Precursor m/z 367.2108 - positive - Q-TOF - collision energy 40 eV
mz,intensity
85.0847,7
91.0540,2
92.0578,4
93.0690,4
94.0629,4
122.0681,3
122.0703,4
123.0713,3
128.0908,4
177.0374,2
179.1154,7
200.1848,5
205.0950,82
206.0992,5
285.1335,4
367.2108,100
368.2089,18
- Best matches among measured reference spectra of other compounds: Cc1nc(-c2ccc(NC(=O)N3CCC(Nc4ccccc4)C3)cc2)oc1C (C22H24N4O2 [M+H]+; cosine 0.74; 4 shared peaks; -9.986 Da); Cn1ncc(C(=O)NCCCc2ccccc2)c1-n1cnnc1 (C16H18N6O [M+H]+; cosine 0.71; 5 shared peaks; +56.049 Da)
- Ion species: [M+Na]+
- Which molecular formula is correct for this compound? C19H28N4O2
- Interpreted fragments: 205.0950 C9H14N2NaO2+; 179.1154 C8H16N2NaO+; 122.0703 C6H8N3+
- What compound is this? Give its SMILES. O=C(NCCNC(=O)C1CCCC1)NC1CCN(c2ccccc2)C1
